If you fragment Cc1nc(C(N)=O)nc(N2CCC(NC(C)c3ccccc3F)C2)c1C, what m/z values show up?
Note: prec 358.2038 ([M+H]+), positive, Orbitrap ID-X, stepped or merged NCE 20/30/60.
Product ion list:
Abundant: 236.151 / 358.204 / 163.098
Less abundant: 123.060 / 103.054 / 191.129 / 192.113 / 219.124 / 174.102
Low abundance: 70.065 / 146.071
